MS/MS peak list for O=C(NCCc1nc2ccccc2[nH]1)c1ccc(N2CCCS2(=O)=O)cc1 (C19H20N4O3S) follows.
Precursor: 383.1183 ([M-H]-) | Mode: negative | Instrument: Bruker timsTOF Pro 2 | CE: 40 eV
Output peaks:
strong (>30%): 131.061 [C8H7N2-] 291.127 [C17H15N4O-]
medium (5-30%): 143.061 [C9H7N2-] 147.056 [C8H7N2O-] 383.119 [C19H19N4O3S-]
weak (<5%): 130.053 [C8H6N2-] 186.067 [C10H8N3O-]
